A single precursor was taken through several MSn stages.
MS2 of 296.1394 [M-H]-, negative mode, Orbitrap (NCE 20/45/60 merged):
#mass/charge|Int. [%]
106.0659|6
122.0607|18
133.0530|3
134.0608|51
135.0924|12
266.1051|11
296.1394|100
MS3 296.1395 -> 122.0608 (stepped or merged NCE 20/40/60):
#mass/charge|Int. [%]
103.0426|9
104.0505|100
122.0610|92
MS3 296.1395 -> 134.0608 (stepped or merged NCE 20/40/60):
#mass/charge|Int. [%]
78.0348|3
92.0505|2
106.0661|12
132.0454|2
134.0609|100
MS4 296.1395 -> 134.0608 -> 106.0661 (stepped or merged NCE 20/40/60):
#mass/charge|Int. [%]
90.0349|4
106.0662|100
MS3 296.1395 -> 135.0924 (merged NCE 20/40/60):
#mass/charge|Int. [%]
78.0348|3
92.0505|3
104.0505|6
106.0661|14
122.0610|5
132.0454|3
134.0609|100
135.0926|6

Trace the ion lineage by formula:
C17H18N3O2- -(C10H10N2O)-> C7H8NO-
C17H18N3O2- -(C9H10N2O)-> C8H8NO- -(CO)-> C7H8N-
C17H18N3O2- -(C9H7NO2)-> C8H11N2-
What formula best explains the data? C17H19N3O2. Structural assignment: CNCc1ccc(NC(=O)c2c[nH]c3c2C(=O)CCC3)cc1.
